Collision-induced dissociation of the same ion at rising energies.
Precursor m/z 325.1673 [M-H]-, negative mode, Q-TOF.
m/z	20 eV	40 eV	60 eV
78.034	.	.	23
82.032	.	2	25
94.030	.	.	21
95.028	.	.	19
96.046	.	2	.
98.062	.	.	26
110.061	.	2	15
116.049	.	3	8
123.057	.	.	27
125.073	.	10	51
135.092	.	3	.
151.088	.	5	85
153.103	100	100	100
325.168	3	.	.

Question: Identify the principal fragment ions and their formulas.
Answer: 153.103 C8H13N2O-, 151.088 C8H11N2O-, 125.073 C6H9N2O-, 123.057 C6H7N2O-, 110.061 C6H8NO-, 98.062 C5H8NO-, 94.030 C5H4NO-, 82.032 C4H4NO-
Question: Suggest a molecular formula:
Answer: C18H22N4O2
Question: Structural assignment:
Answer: N#Cc1cccc(CCNC(=O)N2CCCC2C(=O)NC2CC2)c1
